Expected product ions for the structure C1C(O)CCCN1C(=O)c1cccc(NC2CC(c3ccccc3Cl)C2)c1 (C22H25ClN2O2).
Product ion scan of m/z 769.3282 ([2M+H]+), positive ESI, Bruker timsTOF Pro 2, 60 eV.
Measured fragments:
HIGH (above 30% of base peak): 284.0843
MID (5-30%): 84.0814, 367.1581
Ion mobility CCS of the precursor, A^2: 266.8
